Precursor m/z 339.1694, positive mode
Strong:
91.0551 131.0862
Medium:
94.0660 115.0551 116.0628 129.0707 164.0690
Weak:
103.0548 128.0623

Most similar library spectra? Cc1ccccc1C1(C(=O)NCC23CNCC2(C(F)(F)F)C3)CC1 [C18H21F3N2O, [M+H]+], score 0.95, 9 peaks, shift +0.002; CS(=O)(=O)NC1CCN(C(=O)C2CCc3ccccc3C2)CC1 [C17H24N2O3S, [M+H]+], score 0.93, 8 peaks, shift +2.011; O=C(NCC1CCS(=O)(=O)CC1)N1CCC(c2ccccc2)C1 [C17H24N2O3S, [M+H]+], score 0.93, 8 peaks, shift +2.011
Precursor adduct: [M+H-H2O]+
Anyone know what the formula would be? C20H24N2O4
MS2 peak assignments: 116.0628 C9H8+; 115.0551 C9H7+; 94.0660 C6H8N+; 91.0551 C7H7+
Assigned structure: Cc1ccc(OCc2ccc(C(=O)N3CCOC4CNCC43)o2)c(C)c1
What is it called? (4aR,7aS)-4-{5-[(2,4-dimethylphenoxy)methyl]furan-2-carbonyl}-octahydropyrrolo[3,4-b][1,4]oxazine
MS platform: Bruker timsTOF Pro 2
CE: 60 eV
Collision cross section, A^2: 175.2
